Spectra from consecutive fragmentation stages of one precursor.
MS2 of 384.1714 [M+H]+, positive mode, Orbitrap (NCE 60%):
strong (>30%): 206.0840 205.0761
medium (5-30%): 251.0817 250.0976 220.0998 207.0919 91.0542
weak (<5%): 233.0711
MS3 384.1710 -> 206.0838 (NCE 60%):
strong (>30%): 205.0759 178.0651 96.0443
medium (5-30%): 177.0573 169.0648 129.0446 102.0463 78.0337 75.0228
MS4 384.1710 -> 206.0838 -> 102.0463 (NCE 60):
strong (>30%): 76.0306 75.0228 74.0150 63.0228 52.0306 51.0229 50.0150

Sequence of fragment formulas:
C24H22N3O2+ -(C10H12NO2)-> C14H10N2+ -(C6H4N2)-> C8H6+
- Deduce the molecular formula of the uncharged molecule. C24H21N3O2
- What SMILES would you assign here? O=C(NC(CO)Cc1ccccc1)c1cc(-c2ccccn2)nc2ccccc12
